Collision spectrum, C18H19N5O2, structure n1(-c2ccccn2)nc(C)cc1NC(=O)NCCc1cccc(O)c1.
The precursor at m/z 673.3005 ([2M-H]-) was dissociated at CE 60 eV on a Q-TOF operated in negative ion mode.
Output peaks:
m/z (Th)   Abund (%)  ion
================================
93.046     4
107.049    2          C7H7O-
119.049    3          C8H7O-
122.036    4          C5H4N3O-
136.076    48         C8H10NO-
162.055    67         C9H8NO2-
173.083    100        C9H9N4-
216.089    5          C10H10N5O-
336.145    2          C18H18N5O2-
